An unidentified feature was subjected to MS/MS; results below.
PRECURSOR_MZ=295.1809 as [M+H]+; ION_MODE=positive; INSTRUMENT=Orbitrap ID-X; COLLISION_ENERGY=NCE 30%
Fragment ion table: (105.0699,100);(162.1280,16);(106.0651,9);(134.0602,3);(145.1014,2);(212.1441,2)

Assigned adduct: [M+H]+. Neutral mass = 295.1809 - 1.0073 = 294.1736 Da.
Note: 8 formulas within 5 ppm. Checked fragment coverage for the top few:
C19H22N2O +1.4 ppm, 100%
C16H23FN2O2 -2.5 ppm, 98%
C17H27O2P -4.2 ppm, 77%
C19H22N2O is favoured by the fragmentation data (+1.4 ppm; RDBE 10).
Here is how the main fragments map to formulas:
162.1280 C11H16N+, loss of C8H7NO
106.0651 C7H8N+, loss of C12H15NO
105.0699 C8H9+, loss of C11H14N2O
Substructures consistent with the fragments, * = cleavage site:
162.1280 *N(Cc1ccccc1C)C1CC1
106.0651 *c1[nH]ccc1C1CC1
105.0699 *Cc1ccccc1C
This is N,3-dicyclopropyl-N-[(2-methylphenyl)methyl]-1H-pyrrole-2-carboxamide (C19H22N2O): c1(C)ccccc1CN(C(=O)c1[nH]ccc1C1CC1)C1CC1
